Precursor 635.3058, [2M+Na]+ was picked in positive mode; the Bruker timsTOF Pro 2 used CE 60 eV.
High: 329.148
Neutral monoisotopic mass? 306.1580. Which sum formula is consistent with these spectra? C16H22N2O4. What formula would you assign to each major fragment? 329.148 C16H22N2NaO4+. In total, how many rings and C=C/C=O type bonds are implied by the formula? 7.
